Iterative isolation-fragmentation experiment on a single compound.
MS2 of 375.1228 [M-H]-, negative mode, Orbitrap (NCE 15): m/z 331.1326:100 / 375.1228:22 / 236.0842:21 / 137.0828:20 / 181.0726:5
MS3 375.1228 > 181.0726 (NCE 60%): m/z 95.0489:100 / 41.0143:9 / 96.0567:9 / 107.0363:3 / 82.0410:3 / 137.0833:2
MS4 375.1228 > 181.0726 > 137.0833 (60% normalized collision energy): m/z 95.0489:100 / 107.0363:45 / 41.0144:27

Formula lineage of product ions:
C18H20ClN4O3- -(C11H11ClO)-> C7H9N4O2- -(CO2)-> C6H9N4-
Question: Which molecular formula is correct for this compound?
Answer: C18H21ClN4O3
Question: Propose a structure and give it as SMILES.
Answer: Cc1nnc2n1CC(C(=O)O)N(C(=O)CC(C)Cc1ccc(Cl)cc1)C2
Question: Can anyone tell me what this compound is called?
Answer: 7-[4-(4-chlorophenyl)-3-methylbutanoyl]-3-methyl-5H,6H,7H,8H-[1,2,4]triazolo[4,3-a]pyrazine-6-carboxylic acid
